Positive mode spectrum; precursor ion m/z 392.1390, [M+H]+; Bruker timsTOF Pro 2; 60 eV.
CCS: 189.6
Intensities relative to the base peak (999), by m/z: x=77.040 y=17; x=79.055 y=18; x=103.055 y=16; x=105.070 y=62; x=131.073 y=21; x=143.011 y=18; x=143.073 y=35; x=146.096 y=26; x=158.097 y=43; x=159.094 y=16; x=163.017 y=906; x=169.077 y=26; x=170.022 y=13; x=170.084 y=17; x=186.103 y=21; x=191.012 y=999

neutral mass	391.1308
precursor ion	C20H18F4N3O+
formula	C20H17F4N3O
rdbe	12
smiles	Cc1ccc(C)c(-n2ncc(NC(=O)c3ccc(F)cc3C(F)(F)F)c2C)c1
